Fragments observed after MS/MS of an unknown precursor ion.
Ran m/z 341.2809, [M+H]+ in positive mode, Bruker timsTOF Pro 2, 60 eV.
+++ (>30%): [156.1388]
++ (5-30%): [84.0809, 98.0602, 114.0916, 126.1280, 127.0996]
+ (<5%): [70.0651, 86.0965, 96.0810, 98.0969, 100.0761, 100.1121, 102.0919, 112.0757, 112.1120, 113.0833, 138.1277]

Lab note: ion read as [M+H]+, so M = 341.2809 - 1.0073 = 340.2736 Da.
My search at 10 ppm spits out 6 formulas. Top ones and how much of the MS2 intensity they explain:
C19H36N2O3 +3.0 ppm, 99%
C17H33FN6 -4.3 ppm, 24%
C19H36F4 -5.0 ppm, 0%
C12H33FN8O2 +7.6 ppm, 6%
C14H34F2N6O -7.6 ppm, 6%
C19H36N2O3 accounts for the largest share of fragment intensity and is selected (+3.0 ppm, RDBE 3).
Fragment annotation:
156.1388 C9H18NO+, loss of C10H19NO2
127.0996 C7H13NO+, loss of C12H24NO2
114.0916 C6H12NO+, loss of C13H25NO2
98.0602 C5H8NO+, loss of C14H29NO2
84.0809 C5H10N+, loss of C14H27NO3
Substructure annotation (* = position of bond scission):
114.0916 *N1CCOC(CC)C1
Everything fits C(COC1CCCCCC1)NC(=O)C(CC)N1CCOC(CC)C1, a C19H36N2O3 molecule.
